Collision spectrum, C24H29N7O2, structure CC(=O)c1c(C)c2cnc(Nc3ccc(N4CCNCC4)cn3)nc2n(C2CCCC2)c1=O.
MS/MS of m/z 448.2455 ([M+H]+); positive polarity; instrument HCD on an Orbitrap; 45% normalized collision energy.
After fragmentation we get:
BEGIN PEAKS
83.060	0.09
162.102	0.10
280.119	0.02
298.130	0.08
309.110	0.02
319.130	0.03
323.124	0.02
325.141	0.03
337.141	0.05
362.172	0.05
380.183	1.00
END PEAKS
